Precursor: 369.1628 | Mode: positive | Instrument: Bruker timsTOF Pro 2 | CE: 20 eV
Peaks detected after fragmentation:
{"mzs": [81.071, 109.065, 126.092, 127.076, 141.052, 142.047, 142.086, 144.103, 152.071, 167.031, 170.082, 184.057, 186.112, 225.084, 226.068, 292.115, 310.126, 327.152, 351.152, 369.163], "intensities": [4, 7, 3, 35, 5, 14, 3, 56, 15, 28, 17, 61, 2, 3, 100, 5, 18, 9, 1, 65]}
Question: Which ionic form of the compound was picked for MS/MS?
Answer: [M+H]+
Question: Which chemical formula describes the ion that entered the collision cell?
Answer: C18H23F2N2O4+
Question: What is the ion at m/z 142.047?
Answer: C7H6F2N+
Question: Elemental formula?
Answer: C18H22F2N2O4
Question: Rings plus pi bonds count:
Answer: 8
Question: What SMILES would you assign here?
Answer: CC(=O)NC(CC(=O)NC1CCC(C(=O)O)CC1)c1ccc(F)cc1F
Question: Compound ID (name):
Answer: 4-[3-(2,4-difluorophenyl)-3-acetamidopropanamido]cyclohexane-1-carboxylic acid
